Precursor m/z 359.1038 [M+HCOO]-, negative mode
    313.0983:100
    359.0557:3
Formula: C20H14N2O2
Smiles: C(=O)(Nc1ccccc1)c1ccc2noc(-c3ccccc3)c2c1
Instrument: Orbitrap ID-X
Collision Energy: 15% (normalized)
